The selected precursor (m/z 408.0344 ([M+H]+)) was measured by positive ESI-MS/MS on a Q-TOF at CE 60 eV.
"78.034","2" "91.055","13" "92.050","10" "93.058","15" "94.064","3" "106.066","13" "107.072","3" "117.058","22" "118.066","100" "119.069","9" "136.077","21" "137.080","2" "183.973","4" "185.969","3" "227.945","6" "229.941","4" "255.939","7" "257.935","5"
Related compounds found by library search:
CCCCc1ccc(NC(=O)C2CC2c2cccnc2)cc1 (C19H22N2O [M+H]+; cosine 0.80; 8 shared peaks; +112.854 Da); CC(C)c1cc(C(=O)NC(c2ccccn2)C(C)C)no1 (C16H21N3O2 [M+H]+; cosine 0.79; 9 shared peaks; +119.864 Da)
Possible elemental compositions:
C11H11FN5O9P (-1.8 ppm), C18H15Cl2N3O2S (+2.3 ppm), C16H11ClF5N3S (-2.7 ppm), C19H7F2N5O2S (-4.2 ppm), C15H15ClFNO7S (+7.2 ppm); 236 CHNOPSFCl formulas within 10 ppm
Composition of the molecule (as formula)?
C18H15Cl2N3O2S
Major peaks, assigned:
136.077 C8H10NO+, 118.066 C8H8N+, 117.058 C8H7N+
Anyone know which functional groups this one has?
amide; alcohol; benzene ring; pyridine; thiazole; aryl chloride
Suggested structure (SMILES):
O=C(NC(CO)Cc1ccccn1)c1csc(-c2ccc(Cl)c(Cl)c2)n1
